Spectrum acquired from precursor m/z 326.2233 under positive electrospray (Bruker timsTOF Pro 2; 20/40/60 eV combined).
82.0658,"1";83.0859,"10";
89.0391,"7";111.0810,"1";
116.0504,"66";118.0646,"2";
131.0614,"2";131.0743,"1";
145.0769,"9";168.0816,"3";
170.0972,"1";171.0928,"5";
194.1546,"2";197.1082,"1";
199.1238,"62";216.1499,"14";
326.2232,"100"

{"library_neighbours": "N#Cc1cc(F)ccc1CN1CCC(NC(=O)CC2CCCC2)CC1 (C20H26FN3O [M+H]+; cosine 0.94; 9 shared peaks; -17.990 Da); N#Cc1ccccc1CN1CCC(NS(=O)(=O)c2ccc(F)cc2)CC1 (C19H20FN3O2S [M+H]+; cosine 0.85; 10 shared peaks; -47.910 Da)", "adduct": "[M+H]+", "formula": "C20H27N3O", "smiles": "N#Cc1ccccc1CN1CCC(NC(=O)CC2CCCC2)CC1", "name": "N-{1-[(2-cyanophenyl)methyl]piperidin-4-yl}-2-cyclopentylacetamide"}
